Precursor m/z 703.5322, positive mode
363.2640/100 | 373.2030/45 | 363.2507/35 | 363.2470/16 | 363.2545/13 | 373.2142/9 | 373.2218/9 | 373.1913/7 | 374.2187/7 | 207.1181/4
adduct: [2M+Na]+
formula: C19H36N2O3
groups: amide, tertiary amine, morpholine
name: N-[2-(cycloheptyloxy)ethyl]-2-(2-ethylmorpholin-4-yl)butanamide
smiles: CCC1CN(C(CC)C(=O)NCCOC2CCCCCC2)CCO1
instrument: Bruker timsTOF Pro 2
collision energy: stepped 20/40/60 eV
ccs: 278.1
